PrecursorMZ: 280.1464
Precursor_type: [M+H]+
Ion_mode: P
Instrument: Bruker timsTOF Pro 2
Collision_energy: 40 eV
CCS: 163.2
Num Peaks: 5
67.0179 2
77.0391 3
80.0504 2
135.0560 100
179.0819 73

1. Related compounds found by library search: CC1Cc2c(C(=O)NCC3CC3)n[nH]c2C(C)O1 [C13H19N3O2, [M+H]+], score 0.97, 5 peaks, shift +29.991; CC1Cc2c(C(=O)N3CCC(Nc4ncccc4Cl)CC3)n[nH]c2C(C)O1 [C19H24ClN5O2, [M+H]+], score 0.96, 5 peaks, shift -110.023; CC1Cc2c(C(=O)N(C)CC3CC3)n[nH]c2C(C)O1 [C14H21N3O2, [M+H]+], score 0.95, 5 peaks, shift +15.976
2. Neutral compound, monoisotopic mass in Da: 279.1383
3. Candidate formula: C14H18FN3O2
4. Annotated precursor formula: C14H19FN3O2+
5. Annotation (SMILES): CC1Cc2c(C(=O)N3CCC=C(F)C3)n[nH]c2C(C)O1
